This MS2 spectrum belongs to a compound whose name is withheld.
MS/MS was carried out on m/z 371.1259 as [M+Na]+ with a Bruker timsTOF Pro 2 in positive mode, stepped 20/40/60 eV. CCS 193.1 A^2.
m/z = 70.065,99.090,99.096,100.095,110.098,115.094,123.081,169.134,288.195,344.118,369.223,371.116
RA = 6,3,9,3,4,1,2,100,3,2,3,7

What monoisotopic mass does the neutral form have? 348.1353. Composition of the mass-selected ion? C17H21ClN4NaO2+. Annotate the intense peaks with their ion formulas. 169.134 C9H17N2O+, 70.065 C4H8N+. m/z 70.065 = C4H8N+. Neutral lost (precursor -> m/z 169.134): C8H4ClN2NaO. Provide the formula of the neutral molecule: C17H21ClN4O2. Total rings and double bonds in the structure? 9. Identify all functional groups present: amide, tertiary amine, benzene ring, piperazine, aryl chloride. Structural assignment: CC(C)C(=O)N1CCN(Cc2noc(-c3ccc(Cl)cc3)n2)CC1.
